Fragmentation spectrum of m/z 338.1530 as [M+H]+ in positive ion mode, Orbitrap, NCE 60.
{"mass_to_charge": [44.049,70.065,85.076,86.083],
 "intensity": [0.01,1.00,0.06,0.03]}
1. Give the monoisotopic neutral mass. 337.1460
2. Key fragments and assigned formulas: 85.076 C4H9N2+, 70.065 C4H8N+
3. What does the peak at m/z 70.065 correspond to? C4H8N+
4. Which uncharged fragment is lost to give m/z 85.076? C12H15NO3S
5. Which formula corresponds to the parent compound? C16H23N3O3S
6. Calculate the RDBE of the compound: 7
7. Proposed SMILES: Cc1ccc(S(=O)(=O)N2CCN(C(=O)C3CCCN3)CC2)cc1
